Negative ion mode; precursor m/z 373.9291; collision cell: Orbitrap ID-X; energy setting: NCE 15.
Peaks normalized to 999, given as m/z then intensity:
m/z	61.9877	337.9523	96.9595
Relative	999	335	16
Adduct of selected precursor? [M+Cl]-. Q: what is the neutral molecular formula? C10H14BrNO3S2. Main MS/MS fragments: 337.9523 C10H13BrNO3S2-.
